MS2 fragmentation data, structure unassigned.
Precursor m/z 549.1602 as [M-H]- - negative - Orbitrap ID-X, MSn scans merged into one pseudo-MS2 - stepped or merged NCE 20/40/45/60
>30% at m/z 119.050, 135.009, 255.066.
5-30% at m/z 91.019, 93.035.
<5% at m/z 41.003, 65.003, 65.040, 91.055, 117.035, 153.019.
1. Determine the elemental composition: C26H30O13
2. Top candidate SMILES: c1cc(OC2OC(CO)C(O)C(O)C2OC2OCC(O)(CO)C2O)ccc1C1CC(=O)c2ccc(O)cc2O1
3. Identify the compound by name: Liquiritin apioside
4. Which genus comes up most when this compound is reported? Glycyrrhiza
